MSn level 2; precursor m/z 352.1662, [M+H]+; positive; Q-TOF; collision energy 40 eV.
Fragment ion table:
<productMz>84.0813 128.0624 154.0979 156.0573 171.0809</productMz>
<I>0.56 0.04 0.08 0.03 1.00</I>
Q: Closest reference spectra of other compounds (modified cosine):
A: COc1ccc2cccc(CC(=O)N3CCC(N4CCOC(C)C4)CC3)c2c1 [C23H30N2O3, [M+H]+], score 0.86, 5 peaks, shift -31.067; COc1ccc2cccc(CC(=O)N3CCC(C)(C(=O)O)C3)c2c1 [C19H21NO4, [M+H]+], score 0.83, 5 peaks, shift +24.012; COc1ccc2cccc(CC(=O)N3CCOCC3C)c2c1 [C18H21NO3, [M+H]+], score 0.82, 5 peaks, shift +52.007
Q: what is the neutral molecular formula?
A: C20H21N3O3
Q: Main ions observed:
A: 171.0809 C12H11O+, 154.0979 C7H12N3O+, 84.0813 C5H10N+
Q: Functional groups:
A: amide, methoxy, benzene ring, piperidine
Q: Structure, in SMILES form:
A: COc1ccc2cccc(CC(=O)N3CCCCC3c3ncon3)c2c1
